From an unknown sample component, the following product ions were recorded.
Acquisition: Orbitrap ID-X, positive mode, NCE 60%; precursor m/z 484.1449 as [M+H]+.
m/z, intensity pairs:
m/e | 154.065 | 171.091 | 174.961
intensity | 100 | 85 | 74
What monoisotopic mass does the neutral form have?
483.1383
Which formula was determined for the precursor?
C25H27ClN3O3S+
Assigned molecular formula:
C25H26ClN3O3S
Q: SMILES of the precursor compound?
O=C(CN(C1CCCCC1)S(=O)(=O)c1ccc(Cl)cc1)NN=Cc1cccc2ccccc12
